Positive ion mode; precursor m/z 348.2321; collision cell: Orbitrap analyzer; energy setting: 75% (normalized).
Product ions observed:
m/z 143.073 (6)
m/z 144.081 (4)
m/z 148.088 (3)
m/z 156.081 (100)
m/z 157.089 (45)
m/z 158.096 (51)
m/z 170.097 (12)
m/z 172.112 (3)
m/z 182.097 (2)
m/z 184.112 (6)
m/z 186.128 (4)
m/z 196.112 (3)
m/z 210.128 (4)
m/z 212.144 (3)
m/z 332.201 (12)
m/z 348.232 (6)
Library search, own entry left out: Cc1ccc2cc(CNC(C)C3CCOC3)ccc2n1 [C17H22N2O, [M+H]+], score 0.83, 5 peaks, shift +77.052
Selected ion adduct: [M+H]+
Which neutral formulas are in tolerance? C24H29NO (-0.3 ppm), C14H27F2N7O (+0.9 ppm), C16H33N3O3S (+1.6 ppm), C11H28F3N7O2 (-2.4 ppm); 9 CHNOPSFCl formulas within 5 ppm
Which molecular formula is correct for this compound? C24H29NO
Major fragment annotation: 158.096 C11H12N+; 157.089 C11H11N+; 156.081 C11H10N+
Structural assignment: CC12CCC(=O)C=C1CCC1C2CCC2(C)C(c3cccnc3)=CCC12
